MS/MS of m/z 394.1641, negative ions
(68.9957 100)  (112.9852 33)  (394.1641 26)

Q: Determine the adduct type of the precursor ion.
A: [M+Cl]-
Q: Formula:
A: C18H25N5O3
Q: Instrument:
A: Orbitrap ID-X, MSn scans merged into one pseudo-MS2
Q: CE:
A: NCE 15/20/40/60 merged
